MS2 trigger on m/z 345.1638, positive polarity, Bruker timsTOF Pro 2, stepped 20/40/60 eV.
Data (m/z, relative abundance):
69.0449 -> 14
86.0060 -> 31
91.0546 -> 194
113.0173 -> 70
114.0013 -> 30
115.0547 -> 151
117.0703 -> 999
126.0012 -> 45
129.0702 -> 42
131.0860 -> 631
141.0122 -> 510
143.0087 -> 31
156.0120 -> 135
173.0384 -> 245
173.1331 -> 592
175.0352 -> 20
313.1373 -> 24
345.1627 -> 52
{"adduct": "[M+H]+", "precursor_ion": "C19H25N2O2S+", "diagnostic_ions": "91.0546 = benzyl/tropylium", "formula": "C19H24N2O2S", "smiles": "COCc1ncsc1C(=O)NC1CC(C)(C)CCc2ccccc21"}
